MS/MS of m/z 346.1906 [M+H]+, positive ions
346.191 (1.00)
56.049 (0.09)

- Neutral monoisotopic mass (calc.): 345.1841
- Formula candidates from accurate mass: C12H29F2N5S2 (+0.2 ppm), C17H23F4N3 (+1.5 ppm), C22H23N3O (-2.3 ppm), C11H28FN5O4S (-3.7 ppm), C16H28ClF4N (-3.8 ppm); 18 CHNOPSFCl formulas within 5 ppm
- What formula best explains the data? C22H23N3O
- Neutral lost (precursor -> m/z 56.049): C19H18N2O
- What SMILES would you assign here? Cc1cccc(CC(=O)N2CC(n3c(C4CC4)nc4ccccc43)C2)c1
- Instrument: Orbitrap ID-X
- Energy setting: NCE 20
